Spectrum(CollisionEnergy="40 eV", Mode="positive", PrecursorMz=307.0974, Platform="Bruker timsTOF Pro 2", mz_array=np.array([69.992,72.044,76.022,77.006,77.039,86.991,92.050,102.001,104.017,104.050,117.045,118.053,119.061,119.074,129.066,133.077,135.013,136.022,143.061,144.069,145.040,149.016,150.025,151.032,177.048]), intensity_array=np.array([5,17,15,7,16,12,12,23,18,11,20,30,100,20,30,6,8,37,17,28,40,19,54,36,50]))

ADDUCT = [M+H]+
FRAGMENTS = 129.066 C5H9N2O2+; 104.017 C3H6NOS+; 102.001 C3H4NOS+; 86.991 C3H3OS+; 77.039 C6H5+; 76.022 C2H6NS+; 72.044 C3H6NO+; 69.992 C2NO2+
DIAGNOSTIC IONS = 77.039 = phenyl
FORMULA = C12H14N6O2S
GROUPS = amide, imide, urea, thioether, benzene ring
SMILES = CNC(=O)NC(=O)C(C)Sc1nnnn1-c1ccccc1
